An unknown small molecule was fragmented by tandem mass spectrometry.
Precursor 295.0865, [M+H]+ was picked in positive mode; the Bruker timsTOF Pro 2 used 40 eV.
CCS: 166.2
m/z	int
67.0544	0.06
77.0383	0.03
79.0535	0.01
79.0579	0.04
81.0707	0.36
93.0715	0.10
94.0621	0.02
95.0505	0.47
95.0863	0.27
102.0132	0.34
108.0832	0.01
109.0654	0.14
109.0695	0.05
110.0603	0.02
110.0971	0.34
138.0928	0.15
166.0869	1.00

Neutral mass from [M+H]+: 295.0865 - 1.0073 = 294.0792 Da.
formula_candidates=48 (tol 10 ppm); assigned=C12H14N4O3S; error=+1.9 ppm; rdbe=8
Going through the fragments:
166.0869 C9H12NO2+, loss of C3H3N3OS
110.0971 C7H12N+, loss of C5H3N3O3S
102.0132 C2H4N3S+, loss of C10H11NO3
95.0505 C6H7O+, loss of C6H8N4O2S
81.0707 C6H9+, loss of C6H6N4O3S
Taken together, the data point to N(C(=O)CN1C(=O)C2CCCCC2C1=O)c1nncs1 (C12H14N4O3S).
